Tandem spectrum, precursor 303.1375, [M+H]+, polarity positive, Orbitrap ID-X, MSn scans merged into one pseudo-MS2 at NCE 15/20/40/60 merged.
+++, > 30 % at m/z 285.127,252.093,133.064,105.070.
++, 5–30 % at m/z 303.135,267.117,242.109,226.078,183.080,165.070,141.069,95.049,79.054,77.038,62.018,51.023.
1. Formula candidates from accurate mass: C16H19ClN4 (+1.3 ppm), C11H24F2N2OS2 (+1.4 ppm), C21H18O2 (-1.5 ppm), C10H20F2N2O6 (+4.2 ppm); 19 CHNOPSFCl formulas within 5 ppm
2. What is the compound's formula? C21H18O2
3. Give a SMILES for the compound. Cc1ccc(C(=O)COc2ccccc2-c2ccccc2)cc1
